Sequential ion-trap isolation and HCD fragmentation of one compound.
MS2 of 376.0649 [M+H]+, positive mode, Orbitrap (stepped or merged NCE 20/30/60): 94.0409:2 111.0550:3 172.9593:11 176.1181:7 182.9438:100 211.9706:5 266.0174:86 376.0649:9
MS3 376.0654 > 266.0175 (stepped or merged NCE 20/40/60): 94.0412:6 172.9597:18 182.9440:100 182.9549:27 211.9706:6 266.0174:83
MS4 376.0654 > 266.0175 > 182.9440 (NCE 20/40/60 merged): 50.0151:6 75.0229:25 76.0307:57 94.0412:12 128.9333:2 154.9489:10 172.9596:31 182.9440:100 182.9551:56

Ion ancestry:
C17H19BrN3O2+ -(C5H6N2O)-> C12H13BrNO+ -(C5H9N)-> C7H4BrO+
formula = C17H18BrN3O2
smiles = Cc1ccc(OCC2CCN(C(=O)c3cccc(Br)c3)C2)nn1
